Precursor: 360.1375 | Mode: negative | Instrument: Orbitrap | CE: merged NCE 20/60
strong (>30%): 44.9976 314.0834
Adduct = [M+Cl]-
Formula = C20H23NO3
Smiles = Cc1cccc(C)c1OCCNC(=O)CCC(=O)c1ccccc1
